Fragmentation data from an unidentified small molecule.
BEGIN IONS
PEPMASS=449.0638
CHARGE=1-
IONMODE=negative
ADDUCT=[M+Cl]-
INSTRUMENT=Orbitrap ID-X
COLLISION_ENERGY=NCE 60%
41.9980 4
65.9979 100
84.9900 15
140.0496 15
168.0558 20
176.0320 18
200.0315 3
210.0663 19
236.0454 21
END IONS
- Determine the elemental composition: C20H13F3N4O3
- SMILES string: O=C(Cc1nnc(-c2ccc3ncccc3c2)o1)Nc1ccc(OC(F)(F)F)cc1
